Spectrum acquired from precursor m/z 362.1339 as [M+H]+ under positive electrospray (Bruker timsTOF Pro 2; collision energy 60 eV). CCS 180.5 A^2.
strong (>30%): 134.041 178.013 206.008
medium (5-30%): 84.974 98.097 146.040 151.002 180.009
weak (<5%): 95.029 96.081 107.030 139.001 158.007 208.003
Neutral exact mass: 361.1260. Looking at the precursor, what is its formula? C18H21FN3O2S+. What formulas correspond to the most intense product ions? 206.008 C10H5FNOS+; 178.013 C9H5FNS+; 98.097 C6H12N+; 95.029 C6H4F+. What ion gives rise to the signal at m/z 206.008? C10H5FNOS+. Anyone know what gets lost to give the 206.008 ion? C8H16N2O. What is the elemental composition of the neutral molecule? C18H20FN3O2S. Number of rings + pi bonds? 10. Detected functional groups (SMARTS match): amide, benzene ring, piperidine, thiazole, aryl fluoride. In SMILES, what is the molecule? CC(=O)NCC1CCN(C(=O)c2csc(-c3ccc(F)cc3)n2)CC1.
